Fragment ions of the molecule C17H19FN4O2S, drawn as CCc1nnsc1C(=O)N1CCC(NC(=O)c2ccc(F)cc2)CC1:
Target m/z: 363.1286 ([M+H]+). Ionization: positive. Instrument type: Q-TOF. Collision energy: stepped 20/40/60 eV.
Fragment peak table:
82.0650|6% C5H8N+
84.9738|5%
95.0293|21% C6H4F+
113.0058|17%
123.0244|100% C7H4FO+
140.0511|7% C7H7FNO+
196.0797|9%
206.0979|3% C12H13FNO+
249.1047|38%
363.1305|8% C17H20FN4O2S+
Ion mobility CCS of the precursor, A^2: 185.5
